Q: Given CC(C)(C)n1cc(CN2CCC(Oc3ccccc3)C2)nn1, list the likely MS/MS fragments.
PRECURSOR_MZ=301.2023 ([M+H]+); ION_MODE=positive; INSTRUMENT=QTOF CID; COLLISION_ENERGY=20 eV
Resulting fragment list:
301.2027|952;273.1967|65;245.1399|999;217.1339|357;180.1626|153;176.1075|149;124.0998|445;123.0921|281
CCS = 179.9
